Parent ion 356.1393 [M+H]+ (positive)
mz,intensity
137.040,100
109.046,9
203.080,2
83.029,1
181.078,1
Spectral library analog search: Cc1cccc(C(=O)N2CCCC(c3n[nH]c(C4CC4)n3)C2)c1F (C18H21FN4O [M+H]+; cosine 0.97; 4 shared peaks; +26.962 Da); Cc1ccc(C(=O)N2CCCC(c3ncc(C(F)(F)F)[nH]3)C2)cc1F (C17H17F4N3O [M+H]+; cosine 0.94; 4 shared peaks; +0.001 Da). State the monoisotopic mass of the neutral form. 355.1308. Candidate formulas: C13H19FN7O2P (-0.5 ppm), C17H20F3N3S (-2.8 ppm), C17H17F4N3O (+3.5 ppm), C9H19F2N9O2S (-8.5 ppm); 73 CHNOPSFCl formulas within 10 ppm. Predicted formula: C17H17F4N3O. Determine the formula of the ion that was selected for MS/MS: C17H18F4N3O+. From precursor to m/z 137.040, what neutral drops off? C9H12F3N3. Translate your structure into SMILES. C(F)(F)(F)c1cnc(C2CCCN(C(=O)c3cc(C)ccc3F)C2)[nH]1. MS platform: Bruker timsTOF Pro 2. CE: 40 eV. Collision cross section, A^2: 176.9.
